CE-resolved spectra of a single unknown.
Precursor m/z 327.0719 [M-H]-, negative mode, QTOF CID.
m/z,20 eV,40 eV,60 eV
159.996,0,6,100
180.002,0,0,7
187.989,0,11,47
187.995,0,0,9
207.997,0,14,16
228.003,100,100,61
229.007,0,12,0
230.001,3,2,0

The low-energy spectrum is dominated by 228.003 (C10H5ClF2NO-), the high-energy spectrum by 159.996 (C9H3ClN-).
Major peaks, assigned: 228.003 C10H5ClF2NO-; 207.997 C10H4ClFNO-; 187.989 C10H3ClNO-; 159.996 C9H3ClN-. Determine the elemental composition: C15H15ClF2N2O2. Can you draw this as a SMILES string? CC(C)NC(=O)COc1cc(C(F)F)nc2ccc(Cl)cc12. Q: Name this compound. 2-{[6-chloro-2-(difluoromethyl)quinolin-4-yl]oxy}-N-(propan-2-yl)acetamide.
